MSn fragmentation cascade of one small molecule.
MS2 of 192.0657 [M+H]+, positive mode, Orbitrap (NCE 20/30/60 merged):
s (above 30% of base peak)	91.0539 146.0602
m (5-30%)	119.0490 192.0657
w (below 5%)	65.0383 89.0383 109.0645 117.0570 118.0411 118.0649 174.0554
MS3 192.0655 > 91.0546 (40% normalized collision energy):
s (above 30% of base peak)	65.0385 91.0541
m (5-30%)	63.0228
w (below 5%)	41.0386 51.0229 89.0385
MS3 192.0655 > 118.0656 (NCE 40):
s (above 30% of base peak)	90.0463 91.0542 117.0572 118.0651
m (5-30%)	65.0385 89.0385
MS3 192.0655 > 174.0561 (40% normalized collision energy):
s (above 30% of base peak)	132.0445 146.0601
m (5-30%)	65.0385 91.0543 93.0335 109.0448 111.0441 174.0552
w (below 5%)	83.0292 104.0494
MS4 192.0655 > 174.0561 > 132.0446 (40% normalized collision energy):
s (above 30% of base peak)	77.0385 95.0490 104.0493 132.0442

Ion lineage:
C10H10NO3+ -(C3H3NO3)-> C7H7+
C10H10NO3+ -(C2H2O3)-> C8H8N+
C10H10NO3+ -(H2O)-> C10H8NO2+ -(C2H2O)-> C8H6NO+
Chemical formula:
C10H9NO3
Can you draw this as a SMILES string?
OC(=O)CN1Cc2ccccc2C1=O
